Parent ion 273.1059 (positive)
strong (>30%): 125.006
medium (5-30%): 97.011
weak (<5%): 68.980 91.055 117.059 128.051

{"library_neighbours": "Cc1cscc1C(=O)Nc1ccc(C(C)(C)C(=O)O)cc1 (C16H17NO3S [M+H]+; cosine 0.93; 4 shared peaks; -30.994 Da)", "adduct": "[M+H]+", "neutral_mass": "272.0983", "formula": "C15H16N2OS", "fragments": "125.006 C6H5OS+, 97.011 C5H5S+", "smiles": "Cc1ccsc1C(=O)Nc1ccc2c(c1)CNCC2", "instrument": "Bruker timsTOF Pro 2", "collision_energy": "60 eV", "ccs": "176.9"}
